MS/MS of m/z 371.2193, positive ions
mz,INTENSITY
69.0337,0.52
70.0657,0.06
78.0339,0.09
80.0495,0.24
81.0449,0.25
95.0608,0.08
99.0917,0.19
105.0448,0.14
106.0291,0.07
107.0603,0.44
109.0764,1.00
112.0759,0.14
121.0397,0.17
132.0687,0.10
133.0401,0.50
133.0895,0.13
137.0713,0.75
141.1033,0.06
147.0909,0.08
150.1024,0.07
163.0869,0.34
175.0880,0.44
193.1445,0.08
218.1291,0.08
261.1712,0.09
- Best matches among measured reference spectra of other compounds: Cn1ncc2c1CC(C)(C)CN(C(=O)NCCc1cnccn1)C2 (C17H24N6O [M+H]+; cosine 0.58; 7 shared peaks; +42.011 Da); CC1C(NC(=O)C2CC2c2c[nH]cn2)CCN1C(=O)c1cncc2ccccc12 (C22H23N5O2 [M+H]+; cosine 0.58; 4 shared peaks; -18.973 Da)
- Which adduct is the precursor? [M+H]+
- Which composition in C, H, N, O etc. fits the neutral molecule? C19H26N6O2
- Exercise: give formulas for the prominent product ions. 175.0880 C10H11N2O+, 163.0869 C9H11N2O+, 137.0713 C7H9N2O+, 133.0401 C7H5N2O+, 109.0764 C6H9N2+, 107.0603 C6H7N2+, 81.0449 C4H5N2+, 69.0337 C4H5O+
- Neutral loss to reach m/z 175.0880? C9H16N4O
- Please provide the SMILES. CC(=O)N1CCN(Cc2cccc(NC(=O)CCCn3cccn3)n2)CC1
- Which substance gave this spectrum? N-{6-[(4-acetylpiperazin-1-yl)methyl]pyridin-2-yl}-4-(1H-pyrazol-1-yl)butanamide
- Instrument: Bruker timsTOF Pro 2
- Which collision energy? 60 eV
- CCS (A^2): 193.3
